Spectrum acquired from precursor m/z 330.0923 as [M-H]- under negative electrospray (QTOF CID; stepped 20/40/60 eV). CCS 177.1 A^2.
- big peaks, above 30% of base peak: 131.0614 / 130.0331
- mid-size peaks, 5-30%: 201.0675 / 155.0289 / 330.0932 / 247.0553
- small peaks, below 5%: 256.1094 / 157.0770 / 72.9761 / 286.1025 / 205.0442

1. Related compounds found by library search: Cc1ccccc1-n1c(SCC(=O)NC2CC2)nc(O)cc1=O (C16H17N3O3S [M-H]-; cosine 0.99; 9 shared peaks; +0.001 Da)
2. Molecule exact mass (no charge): 331.0991
3. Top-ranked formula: C16H17N3O3S
4. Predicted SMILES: C=CCNC(=O)CSc1nc(O)cc(=O)n1-c1ccccc1C
5. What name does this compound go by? 2-{[4-hydroxy-1-(2-methylphenyl)-6-oxo-1,6-dihydropyrimidin-2-yl]sulfanyl}-N-(prop-2-en-1-yl)acetamide
